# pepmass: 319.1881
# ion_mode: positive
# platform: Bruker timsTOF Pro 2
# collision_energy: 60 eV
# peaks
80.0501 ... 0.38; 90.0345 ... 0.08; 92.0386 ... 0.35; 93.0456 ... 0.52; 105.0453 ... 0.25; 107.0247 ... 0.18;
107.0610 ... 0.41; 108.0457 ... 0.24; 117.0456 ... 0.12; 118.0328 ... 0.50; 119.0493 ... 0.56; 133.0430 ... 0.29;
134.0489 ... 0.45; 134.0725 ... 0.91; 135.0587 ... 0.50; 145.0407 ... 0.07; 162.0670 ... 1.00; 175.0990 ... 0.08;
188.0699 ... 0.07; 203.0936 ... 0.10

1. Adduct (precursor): [M+H]+
2. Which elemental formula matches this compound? C15H22N6O2
3. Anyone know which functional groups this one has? amide, imidazole, pyrazole
4. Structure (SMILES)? Cc1nn(C)c(-n2ccnc2C)c1C(=O)N(CC(N)=O)C(C)C
